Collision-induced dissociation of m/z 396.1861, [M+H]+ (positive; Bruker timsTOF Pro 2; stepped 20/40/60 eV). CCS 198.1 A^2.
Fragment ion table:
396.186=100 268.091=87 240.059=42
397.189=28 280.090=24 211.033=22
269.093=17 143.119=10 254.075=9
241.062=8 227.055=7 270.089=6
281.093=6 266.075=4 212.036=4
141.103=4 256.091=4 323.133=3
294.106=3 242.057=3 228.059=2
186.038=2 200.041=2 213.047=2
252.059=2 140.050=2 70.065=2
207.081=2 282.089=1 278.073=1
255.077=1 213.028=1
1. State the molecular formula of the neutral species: C21H25N5OS
2. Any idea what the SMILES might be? CCNC(=O)CN1CCCN(c2ncnc3sc(-c4ccccc4)cc23)CC1
